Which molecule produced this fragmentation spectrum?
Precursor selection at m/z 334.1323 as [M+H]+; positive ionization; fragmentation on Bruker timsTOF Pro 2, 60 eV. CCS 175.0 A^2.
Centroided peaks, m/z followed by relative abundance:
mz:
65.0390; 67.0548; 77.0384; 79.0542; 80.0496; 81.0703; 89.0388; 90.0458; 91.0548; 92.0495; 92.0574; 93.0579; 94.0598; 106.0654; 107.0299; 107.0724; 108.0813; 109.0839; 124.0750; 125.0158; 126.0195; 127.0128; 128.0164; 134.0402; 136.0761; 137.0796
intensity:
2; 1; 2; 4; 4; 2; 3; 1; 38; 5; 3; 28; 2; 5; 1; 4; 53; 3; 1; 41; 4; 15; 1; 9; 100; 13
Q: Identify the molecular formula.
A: C17H20ClN3O2
Q: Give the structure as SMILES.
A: Cc1cc(C)c(CNC(=O)N(C)Cc2ccccc2Cl)c(=O)[nH]1
